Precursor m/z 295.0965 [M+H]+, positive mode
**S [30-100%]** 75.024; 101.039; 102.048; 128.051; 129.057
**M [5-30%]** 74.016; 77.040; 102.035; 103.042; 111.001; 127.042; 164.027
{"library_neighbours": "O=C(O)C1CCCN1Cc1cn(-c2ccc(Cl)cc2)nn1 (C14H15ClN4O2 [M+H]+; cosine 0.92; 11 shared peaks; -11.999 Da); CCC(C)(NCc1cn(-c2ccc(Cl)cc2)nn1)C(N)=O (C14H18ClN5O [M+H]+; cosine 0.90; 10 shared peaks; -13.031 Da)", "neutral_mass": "294.0884", "candidate_formulas": "C13H15ClN4O2 (+3.0 ppm), C8H15ClF4N4O (+7.4 ppm), C9H19N4O3PS (-7.9 ppm), C16H11FN4O (-8.4 ppm); 47 CHNOPSFCl formulas within 10 ppm", "formula": "C13H15ClN4O2", "precursor_ion": "C13H16ClN4O2+", "fragments": "111.001 C6H4Cl+, 77.040 C6H5+, 75.024 C6H3+, 74.016 C6H2+", "smiles": "c1cc(Cl)ccc1-n1cc(CN(C)C(C)C(=O)O)nn1", "instrument": "Bruker timsTOF Pro 2", "collision_energy": "60 eV", "ccs": "171.3"}
